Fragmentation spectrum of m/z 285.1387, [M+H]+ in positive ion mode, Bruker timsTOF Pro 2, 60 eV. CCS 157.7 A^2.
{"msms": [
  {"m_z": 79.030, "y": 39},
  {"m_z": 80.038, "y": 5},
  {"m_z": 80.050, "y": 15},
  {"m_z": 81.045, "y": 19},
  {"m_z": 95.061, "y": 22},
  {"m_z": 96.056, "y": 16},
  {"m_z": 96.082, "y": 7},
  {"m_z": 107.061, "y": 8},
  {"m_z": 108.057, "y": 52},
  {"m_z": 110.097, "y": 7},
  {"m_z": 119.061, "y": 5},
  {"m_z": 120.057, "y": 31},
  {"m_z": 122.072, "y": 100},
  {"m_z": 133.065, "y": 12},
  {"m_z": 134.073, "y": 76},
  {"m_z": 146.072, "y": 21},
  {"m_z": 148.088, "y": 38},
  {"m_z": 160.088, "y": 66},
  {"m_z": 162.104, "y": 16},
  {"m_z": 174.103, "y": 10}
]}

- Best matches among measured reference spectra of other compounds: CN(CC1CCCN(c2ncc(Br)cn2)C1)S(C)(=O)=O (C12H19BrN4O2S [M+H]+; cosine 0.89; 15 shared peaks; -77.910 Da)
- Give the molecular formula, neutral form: C12H20N4O2S
- Note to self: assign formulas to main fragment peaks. 160.088 C9H10N3+, 134.073 C7H8N3+, 122.072 C6H8N3+
- Compound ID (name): N-methyl-N-{[1-(pyrimidin-2-yl)piperidin-3-yl]methyl}methanesulfonamide
- Assigned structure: CN(CC1CCCN(c2ncccn2)C1)S(C)(=O)=O
